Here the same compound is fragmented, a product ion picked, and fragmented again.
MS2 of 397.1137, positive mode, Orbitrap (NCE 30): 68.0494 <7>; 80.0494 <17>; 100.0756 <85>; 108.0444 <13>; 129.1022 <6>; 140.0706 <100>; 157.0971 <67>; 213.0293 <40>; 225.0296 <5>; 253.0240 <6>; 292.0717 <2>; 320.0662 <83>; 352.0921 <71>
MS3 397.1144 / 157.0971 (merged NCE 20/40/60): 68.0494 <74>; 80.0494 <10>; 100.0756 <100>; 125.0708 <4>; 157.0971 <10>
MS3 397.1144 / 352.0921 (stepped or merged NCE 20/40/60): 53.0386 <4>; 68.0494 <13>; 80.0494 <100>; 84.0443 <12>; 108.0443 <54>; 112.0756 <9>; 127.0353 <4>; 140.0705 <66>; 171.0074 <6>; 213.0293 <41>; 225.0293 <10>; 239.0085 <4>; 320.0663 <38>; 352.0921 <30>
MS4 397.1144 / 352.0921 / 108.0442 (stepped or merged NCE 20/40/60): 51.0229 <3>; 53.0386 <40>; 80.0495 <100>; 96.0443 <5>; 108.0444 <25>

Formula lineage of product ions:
C17H19F2N4O3S+, minus C10H6F2N2OS gives C7H13N2O2+
C17H19F2N4O3S+, minus CH3NO gives C16H16F2N3O2S+, minus C10H10F2N2OS gives C6H6NO+
1. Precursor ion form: [M+H]+
2. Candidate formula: C17H18F2N4O3S
3. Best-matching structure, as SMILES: N(C(=O)CN1CC(OC)CC1C(N)=O)c1nc(-c2ccc(F)c(F)c2)cs1
